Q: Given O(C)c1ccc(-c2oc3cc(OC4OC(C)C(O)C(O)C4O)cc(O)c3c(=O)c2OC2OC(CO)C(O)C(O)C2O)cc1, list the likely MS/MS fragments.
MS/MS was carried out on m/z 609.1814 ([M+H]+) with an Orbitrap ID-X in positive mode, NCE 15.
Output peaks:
mz[85.028]=35 (C4H5O2+);
mz[129.054]=41 (C6H9O3+);
mz[147.065]=23 (C6H11O4+);
mz[301.071]=999 (C16H13O6+);
mz[463.124]=73 (C22H23O11+)
